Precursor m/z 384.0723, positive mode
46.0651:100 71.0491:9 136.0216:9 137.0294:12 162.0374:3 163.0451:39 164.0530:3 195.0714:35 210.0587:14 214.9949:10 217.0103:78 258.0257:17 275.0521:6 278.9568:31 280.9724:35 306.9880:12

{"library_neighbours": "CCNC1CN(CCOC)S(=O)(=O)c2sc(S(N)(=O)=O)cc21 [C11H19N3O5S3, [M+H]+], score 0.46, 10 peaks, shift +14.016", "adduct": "[M+H]+", "formula": "C12H21N3O5S3", "fragments": "280.9724 C7H9N2O4S3+, 278.9568 C7H7N2O4S3+, 258.0257 C10H12NO3S2+, 217.0103 C7H9N2O2S2+, 46.0651 C2H8N+", "smiles": "CCNC1CN(CCCOC)S(=O)(=O)c2sc(S(N)(=O)=O)cc21", "name": "Brinzolamide", "instrument": "Orbitrap ID-X", "collision_energy": "NCE 30%"}
